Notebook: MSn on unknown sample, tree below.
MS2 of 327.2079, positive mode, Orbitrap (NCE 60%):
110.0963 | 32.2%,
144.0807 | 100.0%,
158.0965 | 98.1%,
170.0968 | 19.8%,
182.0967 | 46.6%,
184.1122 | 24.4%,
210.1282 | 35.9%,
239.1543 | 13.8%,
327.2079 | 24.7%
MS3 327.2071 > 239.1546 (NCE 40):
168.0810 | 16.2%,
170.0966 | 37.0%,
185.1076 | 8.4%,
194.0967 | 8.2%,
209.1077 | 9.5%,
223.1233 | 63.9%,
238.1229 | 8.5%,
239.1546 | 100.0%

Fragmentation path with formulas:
C20H27N2O2+ -(C4H8O2)-> C16H19N2+
- Precursor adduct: [M+H]+
- Deduce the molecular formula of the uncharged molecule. C20H26N2O2
- What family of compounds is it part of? Alkaloids and derivatives / Ajmaline-sarpagine alkaloids
- Which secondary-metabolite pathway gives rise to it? Alkaloids / Tryptophan alkaloids / Corynanthe type
- Proposed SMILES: c1cccc2c1C13CC4C(C5CC(C1N2C)N4C(O)C5CC)C3O
- Title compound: (+)-Ajmaline
